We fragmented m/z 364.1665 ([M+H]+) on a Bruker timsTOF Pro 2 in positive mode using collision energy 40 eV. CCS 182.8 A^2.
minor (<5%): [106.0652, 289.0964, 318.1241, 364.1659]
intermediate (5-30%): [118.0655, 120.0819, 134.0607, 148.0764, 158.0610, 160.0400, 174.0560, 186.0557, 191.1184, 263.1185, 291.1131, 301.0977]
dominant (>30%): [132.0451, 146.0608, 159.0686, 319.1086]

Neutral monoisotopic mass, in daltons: 363.1583. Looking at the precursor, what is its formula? C21H22N3O3+. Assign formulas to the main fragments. 319.1086 C19H15N2O3+; 159.0686 C10H9NO+; 146.0608 C9H8NO+. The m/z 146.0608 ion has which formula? C9H8NO+. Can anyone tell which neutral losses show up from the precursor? C2H7N (dimethylamine or ethylamine) to 319.1086. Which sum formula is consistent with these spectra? C21H21N3O3. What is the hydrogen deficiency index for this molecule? 13. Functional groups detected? amide, benzene ring, pyridine. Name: N-ethyl-4-methyl-3-[2-(4-oxo-1,4-dihydroquinolin-1-yl)acetamido]benzamide. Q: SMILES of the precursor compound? c1cccc2c1c(=O)ccn2CC(=O)Nc1cc(C(=O)NCC)ccc1C.
